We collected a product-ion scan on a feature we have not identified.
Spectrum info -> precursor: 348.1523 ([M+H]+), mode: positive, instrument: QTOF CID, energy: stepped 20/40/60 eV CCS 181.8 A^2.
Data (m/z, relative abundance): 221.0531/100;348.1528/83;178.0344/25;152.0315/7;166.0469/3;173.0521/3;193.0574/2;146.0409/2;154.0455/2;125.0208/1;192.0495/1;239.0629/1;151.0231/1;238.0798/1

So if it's [M+H]+, the molecule itself is 348.1523 - 1.0073 = 347.1450 Da.
Exam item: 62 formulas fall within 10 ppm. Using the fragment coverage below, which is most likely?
C13H25N5O2S2 +0.2 ppm, 95%
C18H19F2N3O2 +1.4 ppm, 98%
C11H27FN3O4PS +1.8 ppm, 92%
C12H21N5O7 +2.7 ppm, 97%
C10H23F2N5O4S +3.3 ppm, 90%
Explained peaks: C18H19F2N3O2 ties C12H21N5O7. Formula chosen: C18H19F2N3O2 (+1.4 ppm, RDBE 10).
Consistent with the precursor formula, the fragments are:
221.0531 C11H7F2N2O+, loss of C7H13NO
178.0344 C9H4F2N2+, loss of C9H16NO2
Identified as Cc1cc(C(=O)N2C3CCC2CC(O)C3)nn1-c1ccc(F)cc1F (molecular formula C18H19F2N3O2).
Without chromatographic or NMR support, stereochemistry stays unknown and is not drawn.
